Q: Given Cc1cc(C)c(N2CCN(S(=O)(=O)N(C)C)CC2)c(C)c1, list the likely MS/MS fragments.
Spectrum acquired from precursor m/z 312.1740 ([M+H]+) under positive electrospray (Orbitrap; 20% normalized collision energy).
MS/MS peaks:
strong (>30%): 312.1739
medium (5-30%): 204.1621 162.1278 203.1542
